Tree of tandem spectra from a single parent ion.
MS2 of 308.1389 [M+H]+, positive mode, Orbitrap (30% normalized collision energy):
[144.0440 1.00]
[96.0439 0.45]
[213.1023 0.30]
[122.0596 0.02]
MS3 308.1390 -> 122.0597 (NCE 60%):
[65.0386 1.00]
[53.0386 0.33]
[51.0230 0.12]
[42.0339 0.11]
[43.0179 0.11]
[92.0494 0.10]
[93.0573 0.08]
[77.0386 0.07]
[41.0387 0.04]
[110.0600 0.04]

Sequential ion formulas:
C18H18N3O2+ -(C11H10N2O)-> C7H8NO+
What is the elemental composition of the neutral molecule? C18H17N3O2
Top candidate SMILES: O=C(c1cc2ccccn2c1)N1CCC(Oc2ccncc2)C1
